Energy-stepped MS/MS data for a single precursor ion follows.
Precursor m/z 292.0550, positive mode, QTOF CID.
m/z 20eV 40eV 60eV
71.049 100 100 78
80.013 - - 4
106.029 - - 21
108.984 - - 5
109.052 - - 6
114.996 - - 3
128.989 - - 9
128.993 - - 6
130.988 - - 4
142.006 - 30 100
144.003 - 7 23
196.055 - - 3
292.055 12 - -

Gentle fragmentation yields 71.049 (C4H7O+) as the main ion, while stronger fragmentation makes 142.006 (C6H5ClNO+) the main ion.
1. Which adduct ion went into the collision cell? [M+H]+
2. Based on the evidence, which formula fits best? C12H12ClF2NO3
3. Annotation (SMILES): O=C(Nc1ccc(OC(F)F)c(Cl)c1)C1CCCO1
